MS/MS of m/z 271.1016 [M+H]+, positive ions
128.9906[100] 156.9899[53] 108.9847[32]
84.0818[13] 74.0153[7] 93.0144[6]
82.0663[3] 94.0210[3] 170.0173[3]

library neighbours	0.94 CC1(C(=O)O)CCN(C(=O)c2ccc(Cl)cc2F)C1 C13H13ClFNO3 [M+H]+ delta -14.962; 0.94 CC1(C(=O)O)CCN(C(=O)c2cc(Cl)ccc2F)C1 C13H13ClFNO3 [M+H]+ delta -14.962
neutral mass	270.0935
formula	C13H16ClFN2O
precursor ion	C13H17ClFN2O+
fragments	128.9906 C6H3ClF+; 84.0818 C5H10N+; 74.0153 C6H2+
name	2-chloro-3-fluoro-N-methyl-N-(piperidin-4-yl)benzamide
smiles	N1CCC(N(C)C(=O)c2cccc(F)c2Cl)CC1
instrument	Bruker timsTOF Pro 2
collision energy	60 eV
ccs	158.8
